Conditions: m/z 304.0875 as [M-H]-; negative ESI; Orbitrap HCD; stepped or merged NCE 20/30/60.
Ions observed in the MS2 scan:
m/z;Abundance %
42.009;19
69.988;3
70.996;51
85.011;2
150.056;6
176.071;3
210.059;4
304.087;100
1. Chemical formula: C13H15N5O2S
2. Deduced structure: COc1ccc(C(=O)N2CCSCC2c2nn[nH]n2)cc1
